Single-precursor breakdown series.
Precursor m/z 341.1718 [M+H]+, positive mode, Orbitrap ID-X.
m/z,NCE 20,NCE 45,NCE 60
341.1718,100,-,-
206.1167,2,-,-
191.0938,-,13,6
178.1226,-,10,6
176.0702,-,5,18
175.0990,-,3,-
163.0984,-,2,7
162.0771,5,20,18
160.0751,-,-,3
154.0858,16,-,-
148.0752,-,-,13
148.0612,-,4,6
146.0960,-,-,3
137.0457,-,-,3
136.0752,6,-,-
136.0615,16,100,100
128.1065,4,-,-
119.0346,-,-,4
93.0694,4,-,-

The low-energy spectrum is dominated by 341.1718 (C17H21N6O2+), the high-energy spectrum by 136.0615 (C5H6N5+).
FRAGMENTS	178.1226 C11H16NO+; 176.0702 C10H10NO2+; 162.0771 C7H8N5+; 148.0752 C9H10NO+; 136.0615 C5H6N5+
FORMULA	C17H20N6O2
SMILES	COc1c(C)ccc(NC(=O)C(C)n2cnc3c(N)ncnc32)c1C
NAME	2-(6-amino-9H-purin-9-yl)-N-(3-methoxy-2,4-dimethylphenyl)propanamide
